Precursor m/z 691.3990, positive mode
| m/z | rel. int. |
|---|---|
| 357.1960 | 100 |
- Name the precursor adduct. [2M+Na]+
- Best-fit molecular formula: C19H27FN2O2
- Instrument: Bruker timsTOF Pro 2
- Collision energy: 20/40/60 eV combined
- CCS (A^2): 269.0
